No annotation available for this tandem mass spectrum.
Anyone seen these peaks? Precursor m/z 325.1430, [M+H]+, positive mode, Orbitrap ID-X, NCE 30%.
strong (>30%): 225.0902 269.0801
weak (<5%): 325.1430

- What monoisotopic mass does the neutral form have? 324.1353
- Which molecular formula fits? C15H21ClN4O2
- Index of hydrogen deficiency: 7
- Structure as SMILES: CC(C)(C)OC(=O)N1C2CCC1CN(c1ccnc(Cl)n1)C2
